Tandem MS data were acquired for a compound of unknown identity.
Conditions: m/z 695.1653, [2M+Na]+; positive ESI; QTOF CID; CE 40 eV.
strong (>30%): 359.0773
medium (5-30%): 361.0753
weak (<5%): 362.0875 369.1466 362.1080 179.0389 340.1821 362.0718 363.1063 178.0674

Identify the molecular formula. C16H17ClN2O4. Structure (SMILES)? CC(Oc1ccccc1Cl)C(=O)N1CC(c2cc(CO)on2)C1.
